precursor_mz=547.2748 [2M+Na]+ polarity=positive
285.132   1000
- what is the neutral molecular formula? C13H18N4O2
- Major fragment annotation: 285.132 C13H18N4NaO2+
- Instrument: Bruker timsTOF Pro 2
- Which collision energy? 20/40/60 eV combined
- CCS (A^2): 238.5
